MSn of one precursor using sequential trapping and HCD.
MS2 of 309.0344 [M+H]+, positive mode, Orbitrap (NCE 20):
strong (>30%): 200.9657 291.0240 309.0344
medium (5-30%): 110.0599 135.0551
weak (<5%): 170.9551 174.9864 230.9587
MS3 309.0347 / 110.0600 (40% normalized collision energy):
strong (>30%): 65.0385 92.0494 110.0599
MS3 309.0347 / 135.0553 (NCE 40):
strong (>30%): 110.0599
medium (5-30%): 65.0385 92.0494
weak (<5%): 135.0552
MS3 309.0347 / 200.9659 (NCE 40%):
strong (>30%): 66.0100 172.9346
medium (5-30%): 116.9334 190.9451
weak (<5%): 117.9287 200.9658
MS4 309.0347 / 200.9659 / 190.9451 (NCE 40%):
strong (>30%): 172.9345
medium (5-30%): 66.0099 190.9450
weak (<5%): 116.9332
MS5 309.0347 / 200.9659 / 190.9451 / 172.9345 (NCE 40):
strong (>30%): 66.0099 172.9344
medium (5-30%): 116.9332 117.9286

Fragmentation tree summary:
C12H14BrN4O+, minus C5H7BrN2 gives C7H7N2O+
C12H14BrN4O+, minus C6H8N2 gives C6H6BrN2O+
Formula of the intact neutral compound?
C12H13BrN4O
SMILES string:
CCn1ncc(Br)c1C(=O)NCc1ccccn1
